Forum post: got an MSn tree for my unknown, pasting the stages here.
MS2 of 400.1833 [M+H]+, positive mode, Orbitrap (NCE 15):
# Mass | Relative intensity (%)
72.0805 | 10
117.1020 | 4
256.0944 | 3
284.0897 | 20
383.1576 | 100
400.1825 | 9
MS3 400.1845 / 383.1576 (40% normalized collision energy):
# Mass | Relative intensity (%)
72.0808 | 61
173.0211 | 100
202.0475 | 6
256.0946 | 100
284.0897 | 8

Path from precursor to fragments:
C19H25F3N3O3+, minus H3N gives C19H22F3N2O3+
Chemical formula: C19H24F3N3O3. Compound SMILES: CC(C)N(CC(N)=O)C(=O)C1CCN(C(=O)c2ccc(C(F)(F)F)cc2)CC1.
